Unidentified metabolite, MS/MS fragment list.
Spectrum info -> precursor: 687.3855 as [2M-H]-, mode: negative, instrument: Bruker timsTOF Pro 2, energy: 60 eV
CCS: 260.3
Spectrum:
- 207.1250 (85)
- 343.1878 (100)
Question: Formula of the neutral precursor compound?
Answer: C17H24N6O2
Question: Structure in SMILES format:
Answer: CC(C)c1[nH]ncc1C(=O)N1CCC(c2cc(O)nc(N(C)C)n2)C1
